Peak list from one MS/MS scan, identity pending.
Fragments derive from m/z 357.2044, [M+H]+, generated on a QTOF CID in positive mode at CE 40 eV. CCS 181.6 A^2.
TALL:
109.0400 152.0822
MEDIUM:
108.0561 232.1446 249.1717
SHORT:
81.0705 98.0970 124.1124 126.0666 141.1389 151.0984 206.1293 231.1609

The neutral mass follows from [M+H]+ as 357.2044 - 1.0073 = 356.1971 Da.
My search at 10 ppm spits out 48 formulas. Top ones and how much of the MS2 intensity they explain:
C18H24N6O2 +2.9 ppm, 100%
C13H25ClN10 +5.3 ppm, 100%
C17H28N2O6 +6.7 ppm, 100%
C13H22F2N10 -7.2 ppm, 100%
Tie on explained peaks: C18H24N6O2 vs C13H25ClN10. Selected C18H24N6O2 at +2.9 ppm, RDBE 10.
Reading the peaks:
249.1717 C13H21N4O+, loss of C5H4N2O
232.1446 C13H18N3O+, loss of C5H7N3O
152.0822 C7H10N3O+, loss of C11H15N3O
109.0400 C5H5N2O+, loss of C13H20N4O
108.0561 C5H6N3+, loss of C13H19N3O2
98.0970 C6H12N+, loss of C12H13N5O2
Our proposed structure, Cc1cn[nH]c1C(=O)N1CCN(C(=O)c2[nH]ncc2C)C2CCCCC21, matches the formula C18H24N6O2.
